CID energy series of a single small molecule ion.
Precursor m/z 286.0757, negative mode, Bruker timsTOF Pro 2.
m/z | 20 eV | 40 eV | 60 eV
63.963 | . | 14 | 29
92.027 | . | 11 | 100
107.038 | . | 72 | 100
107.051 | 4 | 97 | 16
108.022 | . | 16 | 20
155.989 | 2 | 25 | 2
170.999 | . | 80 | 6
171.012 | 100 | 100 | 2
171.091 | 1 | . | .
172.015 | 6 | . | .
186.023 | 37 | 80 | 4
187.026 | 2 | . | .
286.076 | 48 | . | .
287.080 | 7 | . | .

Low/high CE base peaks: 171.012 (C7H7O3S-) / 92.027 (C6H4O-).
Precursor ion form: [M-H]-
What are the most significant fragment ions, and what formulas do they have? 186.023 C7H8NO3S-; 171.012 C7H7O3S-; 170.999 C6H5NO3S-; 155.989 C6H4O3S-; 107.051 C7H7O-; 92.027 C6H4O-; 63.963 O2S-
Chemical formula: C12H17NO5S
Structure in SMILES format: COc1ccc(S(=O)(=O)NC(C(=O)O)C(C)C)cc1
